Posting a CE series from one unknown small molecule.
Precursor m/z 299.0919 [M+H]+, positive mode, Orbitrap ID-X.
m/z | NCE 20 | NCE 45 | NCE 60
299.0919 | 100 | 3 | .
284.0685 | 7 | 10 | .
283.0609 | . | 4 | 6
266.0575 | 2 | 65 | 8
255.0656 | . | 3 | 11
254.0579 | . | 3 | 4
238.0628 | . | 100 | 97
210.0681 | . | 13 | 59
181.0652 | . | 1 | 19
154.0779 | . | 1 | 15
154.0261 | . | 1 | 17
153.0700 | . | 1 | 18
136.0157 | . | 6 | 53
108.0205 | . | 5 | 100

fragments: 284.0685 C16H12O5+; 266.0575 C16H10O4+; 255.0656 C15H11O4+; 238.0628 C15H10O3+; 210.0681 C14H10O2+
formula: C17H14O5
np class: Shikimates and Phenylpropanoids; Flavonoids
name: Mosloflavone
smiles: COc1cc2oc(-c3ccccc3)cc(=O)c2c(O)c1OC
